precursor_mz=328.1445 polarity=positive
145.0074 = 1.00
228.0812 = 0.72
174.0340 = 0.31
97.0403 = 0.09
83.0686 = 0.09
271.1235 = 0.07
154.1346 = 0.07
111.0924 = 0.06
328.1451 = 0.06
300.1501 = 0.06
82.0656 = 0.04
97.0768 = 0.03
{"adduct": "[M+H]+", "neutral_mass": "327.1365", "candidate_formulas": "C14H27Cl2NO3 (+1.3 ppm), C13H21N5O3S (+2.2 ppm), C11H18FN9S (-5.4 ppm), C10H19F2N5O5 (+5.5 ppm), C10H23Cl2N7O (+9.5 ppm); 41 CHNOPSFCl formulas within 10 ppm", "formula": "C13H21N5O3S", "fragments": "271.1235 C11H19N4O2S+; 228.0812 C9H14N3O2S+; 154.1346 C8H16N3+; 145.0074 C4H5N2O2S+; 97.0403 C4H5N2O+", "smiles": "Cn1nccc1S(=O)(=O)N1CCCC(N2CCNCC2=O)C1", "instrument": "Bruker timsTOF Pro 2", "collision_energy": "40 eV", "ccs": "169.8"}
